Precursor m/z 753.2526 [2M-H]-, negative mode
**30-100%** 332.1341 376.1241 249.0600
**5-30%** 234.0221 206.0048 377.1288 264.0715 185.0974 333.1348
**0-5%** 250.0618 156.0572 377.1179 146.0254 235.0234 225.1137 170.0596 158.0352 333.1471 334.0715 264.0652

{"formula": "C19H23NO5S", "fragments": "249.0600 C13H13O3S-, 234.0221 C11H8NO3S-, 185.0974 C13H13O-", "smiles": "CCCOc1ccc(S(=O)(=O)N2CCC(C(=O)O)CC2)c2ccccc12", "instrument": "Bruker timsTOF Pro 2", "collision_energy": "60 eV", "ccs": "255.0"}
